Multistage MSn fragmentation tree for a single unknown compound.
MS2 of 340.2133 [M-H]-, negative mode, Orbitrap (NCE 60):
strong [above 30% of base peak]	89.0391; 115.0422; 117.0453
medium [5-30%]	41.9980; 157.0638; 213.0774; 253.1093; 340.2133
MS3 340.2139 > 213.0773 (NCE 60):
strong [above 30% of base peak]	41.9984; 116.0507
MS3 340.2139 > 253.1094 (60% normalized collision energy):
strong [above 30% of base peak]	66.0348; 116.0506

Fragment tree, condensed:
C19H26N5O- -(C8H17N)-> C11H9N4O-
C19H26N5O- -(C5H13N)-> C14H13N4O-
Proposed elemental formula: C19H27N5O. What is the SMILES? CC(C)N(C)CC1CCN(C(=O)c2n[nH]nc2-c2ccccc2)CC1.
